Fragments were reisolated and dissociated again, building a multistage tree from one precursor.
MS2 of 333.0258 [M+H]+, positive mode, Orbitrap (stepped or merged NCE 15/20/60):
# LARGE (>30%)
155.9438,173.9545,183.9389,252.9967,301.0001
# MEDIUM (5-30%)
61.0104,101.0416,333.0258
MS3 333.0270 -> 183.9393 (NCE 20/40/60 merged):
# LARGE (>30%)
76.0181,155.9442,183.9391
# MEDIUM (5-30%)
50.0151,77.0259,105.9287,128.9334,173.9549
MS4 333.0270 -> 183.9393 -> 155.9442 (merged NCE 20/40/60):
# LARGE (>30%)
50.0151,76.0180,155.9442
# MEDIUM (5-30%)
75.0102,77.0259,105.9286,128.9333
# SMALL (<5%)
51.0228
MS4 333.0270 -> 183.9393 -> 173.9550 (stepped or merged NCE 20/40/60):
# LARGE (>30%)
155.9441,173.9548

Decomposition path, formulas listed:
C12H18BrN2O2S+ -(C6H15NOS)-> C6H3BrNO+ -(CO)-> C5H3BrN+
formula: C12H17BrN2O2S
smiles: COC(CCSC)CNC(=O)c1cncc(Br)c1
